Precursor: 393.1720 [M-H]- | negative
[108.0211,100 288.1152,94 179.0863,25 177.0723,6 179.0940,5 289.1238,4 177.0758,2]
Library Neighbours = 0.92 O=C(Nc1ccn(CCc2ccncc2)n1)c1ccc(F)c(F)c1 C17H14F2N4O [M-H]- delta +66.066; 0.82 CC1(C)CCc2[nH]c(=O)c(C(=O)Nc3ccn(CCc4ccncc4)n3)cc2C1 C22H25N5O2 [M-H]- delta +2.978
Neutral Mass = 394.1805
Formula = C22H23FN4O2
Fragments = 288.1152 C15H15FN3O2-, 177.0723 C11H10FO-
Smiles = O=C(Nc1ccn(CCc2ccncc2)n1)C1(c2ccc(F)cc2)CCOCC1
Instrument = Bruker timsTOF Pro 2
Collision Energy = 40 eV
Ccs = 200.2
